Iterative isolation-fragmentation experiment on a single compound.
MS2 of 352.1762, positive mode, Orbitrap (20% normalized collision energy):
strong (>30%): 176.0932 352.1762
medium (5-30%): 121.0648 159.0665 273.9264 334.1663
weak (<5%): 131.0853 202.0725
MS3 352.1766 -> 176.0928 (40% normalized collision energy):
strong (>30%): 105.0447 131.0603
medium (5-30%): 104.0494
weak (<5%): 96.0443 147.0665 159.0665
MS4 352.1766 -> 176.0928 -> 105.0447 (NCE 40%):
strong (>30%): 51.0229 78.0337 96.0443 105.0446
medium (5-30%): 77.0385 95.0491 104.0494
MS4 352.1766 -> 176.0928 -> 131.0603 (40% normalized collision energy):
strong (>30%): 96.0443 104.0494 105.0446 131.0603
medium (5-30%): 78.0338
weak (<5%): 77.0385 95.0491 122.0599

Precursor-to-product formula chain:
C19H22N5O2+ -(C11H12O2)-> C8H10N5+ -(H3N3)-> C8H7N2+
{"adduct": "[M+H]+", "formula": "C19H21N5O2", "smiles": "CC(O)(CCc1ccccc1)C(=O)NCc1nc(-c2ccccn2)n[nH]1"}
